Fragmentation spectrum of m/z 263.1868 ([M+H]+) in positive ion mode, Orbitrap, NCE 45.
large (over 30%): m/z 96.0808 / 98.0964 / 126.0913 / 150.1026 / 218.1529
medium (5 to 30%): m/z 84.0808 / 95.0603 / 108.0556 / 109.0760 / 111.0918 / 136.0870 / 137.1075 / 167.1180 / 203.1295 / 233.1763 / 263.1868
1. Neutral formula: C14H22N4O
2. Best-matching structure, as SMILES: CC1CN(C2COC2)CC(C)N1c1ccc(N)nc1
